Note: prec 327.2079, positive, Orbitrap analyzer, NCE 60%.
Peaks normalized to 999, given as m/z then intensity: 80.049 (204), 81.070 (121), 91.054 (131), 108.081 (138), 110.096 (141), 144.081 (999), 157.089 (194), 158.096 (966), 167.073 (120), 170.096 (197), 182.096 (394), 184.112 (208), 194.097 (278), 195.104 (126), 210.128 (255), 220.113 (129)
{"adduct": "[M+H]+", "neutral_mass": "326.1994", "precursor_ion": "C20H27N2O2+", "formula": "C20H26N2O2", "name": "(+)-Ajmaline", "smiles": "CCC1C2CC3C4N(C)c5ccccc5C45CC(C2C5O)N3C1O"}
